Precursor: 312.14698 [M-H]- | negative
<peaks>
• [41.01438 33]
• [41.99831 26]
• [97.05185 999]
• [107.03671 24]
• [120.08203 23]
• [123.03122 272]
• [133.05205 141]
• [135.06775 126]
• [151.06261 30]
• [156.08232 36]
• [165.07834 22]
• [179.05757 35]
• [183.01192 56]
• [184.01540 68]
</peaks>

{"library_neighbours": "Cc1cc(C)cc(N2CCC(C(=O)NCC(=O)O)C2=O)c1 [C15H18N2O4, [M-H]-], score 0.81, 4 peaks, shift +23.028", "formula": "C16H19N5O2", "precursor_ion": "C16H18N5O2-", "smiles": "O=C(Nc1n[nH]c(C)n1)C1CC(=O)N(c2ccccc2CC)C1", "instrument": "Orbitrap ID-X", "collision_energy": "NCE 60"}
